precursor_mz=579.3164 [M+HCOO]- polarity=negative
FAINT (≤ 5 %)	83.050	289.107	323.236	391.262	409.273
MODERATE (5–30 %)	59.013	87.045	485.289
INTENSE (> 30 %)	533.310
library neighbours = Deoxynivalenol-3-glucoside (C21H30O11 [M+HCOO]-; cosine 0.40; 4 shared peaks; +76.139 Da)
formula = C30H46O8
class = Lipids and lipid-like molecules > Prenol lipids > Sesterterpenoids
groups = carboxylic acid; alcohol
smiles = OC(=O)C12CCC34CC3(C=CC3C5(C)C(O)C(O)C(O)C(C)(CO)C5CCC34C)C1CC(C)(CO)CC2O
instrument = Orbitrap ID-X
collision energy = stepped or merged NCE 15/20/60
